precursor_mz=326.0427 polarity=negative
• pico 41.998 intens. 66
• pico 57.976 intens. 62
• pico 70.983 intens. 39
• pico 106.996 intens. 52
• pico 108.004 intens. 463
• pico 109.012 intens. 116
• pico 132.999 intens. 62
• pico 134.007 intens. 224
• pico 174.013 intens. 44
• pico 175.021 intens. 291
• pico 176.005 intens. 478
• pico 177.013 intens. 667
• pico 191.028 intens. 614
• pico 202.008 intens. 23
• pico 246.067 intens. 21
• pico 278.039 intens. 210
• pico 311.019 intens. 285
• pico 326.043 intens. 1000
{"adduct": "[M-H]-", "neutral_mass": "327.0500", "formula": "C16H13N3OS2", "fragments": "311.019 C15H9N3OS2-; 278.039 C15H8N3OS-; 175.021 C8H5N3S-; 134.007 C7H4NS-; 132.999 C7H3NS-; 109.012 C6H5S-; 108.004 C6H4S-; 41.998 CNO-", "neutral_losses": "CH3 (a methyl radical) to 311.019; CH4S (methanethiol) to 278.039", "groups": "amide; thioether; benzene ring; pyridine; thiazole", "smiles": "CSc1cccc(C(=O)Nc2nc(-c3ccccn3)cs2)c1", "instrument": "Orbitrap ID-X, MSn scans merged into one pseudo-MS2", "collision_energy": "merged NCE 20/40/45/60"}
